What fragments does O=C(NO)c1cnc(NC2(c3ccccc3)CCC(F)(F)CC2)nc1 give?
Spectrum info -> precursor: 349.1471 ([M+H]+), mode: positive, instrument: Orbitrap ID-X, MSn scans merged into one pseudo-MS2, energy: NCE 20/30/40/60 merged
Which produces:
- >30%: 155.0564 [C5H7N4O2+],137.0459 [C5H5N4O+],91.0542 [C7H7+],82.0400,55.0291
- 5-30%: 195.0983 [C12H13F2+],110.0349 [C4H4N3O+],95.0479 [C4H5N3+]
